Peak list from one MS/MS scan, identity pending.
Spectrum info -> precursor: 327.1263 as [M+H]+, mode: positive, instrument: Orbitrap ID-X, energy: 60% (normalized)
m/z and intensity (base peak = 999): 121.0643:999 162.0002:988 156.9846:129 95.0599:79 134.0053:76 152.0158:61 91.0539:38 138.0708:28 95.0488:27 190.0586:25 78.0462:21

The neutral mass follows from [M+H]+ as 327.1263 - 1.0073 = 326.1190 Da.
Of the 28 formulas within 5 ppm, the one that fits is C17H18N4OS (-3.4 ppm, RDBE 11).
Fragment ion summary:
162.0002 C8H4NOS+, loss of C9H15N3
156.9846 C8HN2S+, loss of C9H18N2O
134.0053 C7H4NS+, loss of C10H15N3O
95.0599 C5H7N2+, loss of C12H12N2OS
Suggested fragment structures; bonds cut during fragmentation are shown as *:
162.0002 *C(=O)c1ccc2ncsc2c1
134.0053 *c1ccc2ncsc2c1
95.0599 *C(*)c1cnn(C)c1
Our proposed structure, Cn1cc(C2CCCN(C(=O)c3ccc4ncsc4c3)C2)cn1, matches the formula C17H18N4OS.
